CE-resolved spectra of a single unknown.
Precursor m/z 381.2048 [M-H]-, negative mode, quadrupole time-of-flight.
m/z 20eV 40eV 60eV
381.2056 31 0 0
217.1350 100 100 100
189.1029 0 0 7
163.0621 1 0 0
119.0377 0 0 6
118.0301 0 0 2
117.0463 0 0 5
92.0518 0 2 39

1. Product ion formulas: 217.1350 C13H17N2O-, 92.0518 C6H6N-
2. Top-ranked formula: C20H26N6O2
3. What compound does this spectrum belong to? 1-[4-(azepane-1-carbonyl)phenyl]-3-{5H,6H,7H,8H-[1,2,4]triazolo[1,5-a]pyridin-8-yl}urea
4. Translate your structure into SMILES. c1(NC(=O)NC2CCCn3ncnc32)ccc(C(=O)N2CCCCCC2)cc1
